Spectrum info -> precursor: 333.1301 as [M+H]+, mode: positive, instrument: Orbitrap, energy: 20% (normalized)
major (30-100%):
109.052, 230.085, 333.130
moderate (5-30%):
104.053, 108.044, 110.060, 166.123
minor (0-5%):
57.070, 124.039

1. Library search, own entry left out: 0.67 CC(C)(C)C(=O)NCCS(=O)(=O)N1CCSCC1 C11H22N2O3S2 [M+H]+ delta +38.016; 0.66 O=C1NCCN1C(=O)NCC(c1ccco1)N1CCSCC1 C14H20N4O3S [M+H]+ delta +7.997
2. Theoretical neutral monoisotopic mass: 332.1228
3. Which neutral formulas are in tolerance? C14H24N2O3S2 (0.0 ppm), C13H24Cl2F2N2O (-1.7 ppm), C22H20OS (-2.0 ppm); 35 CHNOPSFCl formulas within 5 ppm
4. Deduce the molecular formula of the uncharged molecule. C14H24N2O3S2
5. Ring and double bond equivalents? 4
6. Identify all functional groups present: tertiary amine; sulfonamide; thioether; furan
7. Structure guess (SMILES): C1CN(C(CNS(=O)(=O)CC(C)C)c2ccoc2)CCS1
